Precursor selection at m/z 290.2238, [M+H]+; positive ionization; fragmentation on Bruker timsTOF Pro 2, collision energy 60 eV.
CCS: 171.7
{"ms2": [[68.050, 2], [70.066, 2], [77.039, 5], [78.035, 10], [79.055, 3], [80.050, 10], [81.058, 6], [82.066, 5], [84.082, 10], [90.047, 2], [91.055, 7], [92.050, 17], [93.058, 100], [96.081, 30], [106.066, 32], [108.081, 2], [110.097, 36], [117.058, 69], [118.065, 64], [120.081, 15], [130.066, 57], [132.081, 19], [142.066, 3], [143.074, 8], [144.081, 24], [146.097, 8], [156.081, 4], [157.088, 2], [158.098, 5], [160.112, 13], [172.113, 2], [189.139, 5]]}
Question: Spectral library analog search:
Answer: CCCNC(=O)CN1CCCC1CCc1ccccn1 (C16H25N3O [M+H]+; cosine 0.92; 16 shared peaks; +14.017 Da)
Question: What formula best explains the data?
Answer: C17H27N3O
Question: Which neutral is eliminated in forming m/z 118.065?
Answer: C9H20N2O
Question: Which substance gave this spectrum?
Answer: N-(butan-2-yl)-2-[(2R)-2-[2-(pyridin-2-yl)ethyl]pyrrolidin-1-yl]acetamide
Question: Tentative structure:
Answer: CCC(C)NC(=O)CN1CCCC1CCc1ccccn1
